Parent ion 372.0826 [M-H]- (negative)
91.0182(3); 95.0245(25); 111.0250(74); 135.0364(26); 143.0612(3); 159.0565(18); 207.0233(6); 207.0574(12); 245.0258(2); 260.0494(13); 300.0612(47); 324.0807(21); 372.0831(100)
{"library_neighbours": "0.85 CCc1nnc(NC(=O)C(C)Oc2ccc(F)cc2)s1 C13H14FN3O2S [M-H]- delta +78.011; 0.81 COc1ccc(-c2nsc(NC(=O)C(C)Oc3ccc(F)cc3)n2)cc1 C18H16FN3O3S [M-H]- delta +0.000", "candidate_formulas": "C12H24ClN3O4S2 (+0.5 ppm), C18H16FN3O3S (+0.6 ppm), C15H14F3N3O5 (+3.5 ppm), C10H15ClF3N7O3 (+5.8 ppm), C14H12FN9OS (+7.8 ppm); 126 CHNOPSFCl formulas within 10 ppm", "formula": "C18H16FN3O3S", "smiles": "CC(Oc1ccccc1F)C(=O)Nc1nc(-c2ccc(OC)cc2)ns1", "name": "2-(2-fluorophenoxy)-N-[3-(4-methoxyphenyl)-1,2,4-thiadiazol-5-yl]propanamide", "instrument": "Bruker timsTOF Pro 2", "collision_energy": "stepped 20/40/60 eV", "ccs": "204.6"}
